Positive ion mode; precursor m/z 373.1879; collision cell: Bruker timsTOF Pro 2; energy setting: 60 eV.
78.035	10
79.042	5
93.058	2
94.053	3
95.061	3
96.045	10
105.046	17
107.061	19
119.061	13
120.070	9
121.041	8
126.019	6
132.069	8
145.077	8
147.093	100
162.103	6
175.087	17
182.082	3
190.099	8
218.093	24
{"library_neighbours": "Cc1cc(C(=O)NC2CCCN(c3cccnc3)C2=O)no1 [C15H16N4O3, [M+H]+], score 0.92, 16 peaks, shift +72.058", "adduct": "[M+H]+", "neutral_mass": "372.1798", "formula": "C19H24N4O4", "fragments": "218.093 C11H12N3O2+, 175.087 C10H11N2O+, 147.093 C9H11N2+, 107.061 C6H7N2+, 105.046 C6H5N2+", "smiles": "CC(C)(C)OCc1cc(C(=O)NC2CCCN(c3cccnc3)C2=O)no1"}
